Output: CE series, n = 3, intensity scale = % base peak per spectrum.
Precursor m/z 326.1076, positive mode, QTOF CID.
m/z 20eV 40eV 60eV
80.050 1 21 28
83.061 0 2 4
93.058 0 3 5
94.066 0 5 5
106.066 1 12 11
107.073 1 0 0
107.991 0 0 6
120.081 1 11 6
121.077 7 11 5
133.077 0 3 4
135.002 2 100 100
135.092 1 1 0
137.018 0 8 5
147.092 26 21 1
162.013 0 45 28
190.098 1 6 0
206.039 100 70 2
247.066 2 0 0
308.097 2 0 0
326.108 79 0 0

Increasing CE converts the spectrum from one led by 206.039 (C9H8N3OS+) to one led by 135.002 (C6H3N2S+).
1. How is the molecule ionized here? [M+H]+
2. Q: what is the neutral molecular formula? C16H15N5OS
3. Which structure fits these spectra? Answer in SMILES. O=C(c1ncnc2ccsc12)N1CCNC(c2ccncc2)C1
